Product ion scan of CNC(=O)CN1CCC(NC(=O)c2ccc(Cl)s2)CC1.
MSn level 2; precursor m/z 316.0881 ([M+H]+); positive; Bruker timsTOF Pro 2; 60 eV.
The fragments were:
# LARGE, 30-100%
144.952
# MEDIUM, 5-30%
72.984,96.081,116.957
# SMALL, 0-5%
214.009
